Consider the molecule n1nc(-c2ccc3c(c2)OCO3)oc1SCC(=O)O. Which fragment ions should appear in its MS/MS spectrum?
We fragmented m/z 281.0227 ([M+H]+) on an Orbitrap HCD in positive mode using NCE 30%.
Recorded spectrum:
strong (>30%): 147.031 148.039 149.023 179.003
medium (5-30%): 147.044 203.045 235.017 [C10H7N2O3S+] 281.023 [C11H9N2O5S+]
